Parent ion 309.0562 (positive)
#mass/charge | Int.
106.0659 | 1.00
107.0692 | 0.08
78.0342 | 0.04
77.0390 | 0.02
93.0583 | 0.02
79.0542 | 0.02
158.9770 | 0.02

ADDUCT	[M+H]+
FORMULA	C15H14Cl2N2O
FRAGMENTS	106.0659 C7H8N+, 78.0342 C5H4N+
DIAGNOSTIC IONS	77.0390 = phenyl
SMILES	Clc1cccc(Cl)c1CC(=O)NCCc1cccnc1
NAME	2-(2,6-dichlorophenyl)-N-[2-(pyridin-3-yl)ethyl]acetamide
INSTRUMENT	Bruker timsTOF Pro 2
COLLISION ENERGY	40 eV
CCS	163.4
